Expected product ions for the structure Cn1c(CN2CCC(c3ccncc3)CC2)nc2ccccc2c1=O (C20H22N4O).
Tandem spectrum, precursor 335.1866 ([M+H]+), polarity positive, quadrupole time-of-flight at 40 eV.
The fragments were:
[70.0669, 0.03]|[130.0664, 0.05]|[132.0809, 0.14]|[175.1235, 1.00]|[176.1214, 0.06]
CCS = 210.4
